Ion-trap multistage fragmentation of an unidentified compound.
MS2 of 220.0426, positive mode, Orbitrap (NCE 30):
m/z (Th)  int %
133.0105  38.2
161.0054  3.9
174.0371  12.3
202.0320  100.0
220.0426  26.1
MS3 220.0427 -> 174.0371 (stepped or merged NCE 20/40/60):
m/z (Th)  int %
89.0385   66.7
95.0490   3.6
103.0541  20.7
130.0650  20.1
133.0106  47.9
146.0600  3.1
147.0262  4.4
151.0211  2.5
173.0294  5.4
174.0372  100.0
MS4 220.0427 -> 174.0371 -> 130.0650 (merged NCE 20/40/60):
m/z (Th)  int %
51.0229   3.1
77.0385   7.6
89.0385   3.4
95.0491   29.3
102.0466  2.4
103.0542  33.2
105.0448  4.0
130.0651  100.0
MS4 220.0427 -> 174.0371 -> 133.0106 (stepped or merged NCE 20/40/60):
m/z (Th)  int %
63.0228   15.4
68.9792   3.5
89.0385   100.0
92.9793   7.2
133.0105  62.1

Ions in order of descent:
C11H10NO2S+ -(CH2O2)-> C10H8NS+ -(CS)-> C9H8N+
C11H10NO2S+ -(CH2O2)-> C10H8NS+ -(C2H3N)-> C8H5S+
Q: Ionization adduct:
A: [M+H]+
Q: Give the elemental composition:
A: C11H9NO2S
Q: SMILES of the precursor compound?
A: Cc1nc(-c2ccccc2)c(C(=O)O)s1
